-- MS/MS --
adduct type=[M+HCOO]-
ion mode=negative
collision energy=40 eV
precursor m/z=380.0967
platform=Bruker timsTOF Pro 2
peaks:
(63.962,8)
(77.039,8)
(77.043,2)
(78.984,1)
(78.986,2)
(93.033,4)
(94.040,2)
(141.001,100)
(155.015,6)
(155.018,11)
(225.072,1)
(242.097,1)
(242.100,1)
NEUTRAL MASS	335.0991
FORMULA	C17H18FNO3S
GROUPS	amide; sulfone; benzene ring; aryl fluoride
SMILES	O=C(CCc1cccc(F)c1)NCCS(=O)(=O)c1ccccc1
